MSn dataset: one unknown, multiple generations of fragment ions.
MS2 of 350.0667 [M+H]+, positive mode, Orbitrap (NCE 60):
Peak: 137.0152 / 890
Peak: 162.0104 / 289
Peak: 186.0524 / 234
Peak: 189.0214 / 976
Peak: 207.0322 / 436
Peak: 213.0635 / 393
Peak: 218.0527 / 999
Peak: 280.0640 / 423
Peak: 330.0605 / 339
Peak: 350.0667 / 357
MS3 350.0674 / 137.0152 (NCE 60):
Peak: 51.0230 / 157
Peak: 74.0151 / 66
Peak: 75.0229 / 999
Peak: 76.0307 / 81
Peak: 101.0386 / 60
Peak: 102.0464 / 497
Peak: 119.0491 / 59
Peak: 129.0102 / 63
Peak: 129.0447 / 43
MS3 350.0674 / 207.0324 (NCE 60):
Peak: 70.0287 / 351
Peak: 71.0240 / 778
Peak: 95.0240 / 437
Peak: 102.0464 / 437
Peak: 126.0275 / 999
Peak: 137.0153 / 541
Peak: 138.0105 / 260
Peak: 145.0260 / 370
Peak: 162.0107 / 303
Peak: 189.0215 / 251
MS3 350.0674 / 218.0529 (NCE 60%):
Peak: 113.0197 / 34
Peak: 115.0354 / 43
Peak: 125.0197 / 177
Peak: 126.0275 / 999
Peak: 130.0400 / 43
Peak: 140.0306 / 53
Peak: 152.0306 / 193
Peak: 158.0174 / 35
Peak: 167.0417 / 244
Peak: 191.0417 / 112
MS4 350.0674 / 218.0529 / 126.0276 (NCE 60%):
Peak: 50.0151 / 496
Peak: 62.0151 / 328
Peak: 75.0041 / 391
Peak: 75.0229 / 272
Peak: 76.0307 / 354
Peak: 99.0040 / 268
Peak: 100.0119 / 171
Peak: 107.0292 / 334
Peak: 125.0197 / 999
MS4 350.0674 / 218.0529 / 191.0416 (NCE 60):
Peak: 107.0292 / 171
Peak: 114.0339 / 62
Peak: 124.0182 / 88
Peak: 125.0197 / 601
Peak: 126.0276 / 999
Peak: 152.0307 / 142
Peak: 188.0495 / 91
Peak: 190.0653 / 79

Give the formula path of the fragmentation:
C17H12ClF3N3+, minus C6H6ClF gives C11H6F2N3+, minus C4H2N3 gives C7H4F2+
C17H12ClF3N3+, minus C6H6ClF gives C11H6F2N3+, minus CHN gives C10H5F2N2+
From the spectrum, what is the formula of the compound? C17H11ClF3N3. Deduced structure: FC(F)(F)c1ccc(Nc2nccc(-c3cccc(Cl)c3)n2)cc1.
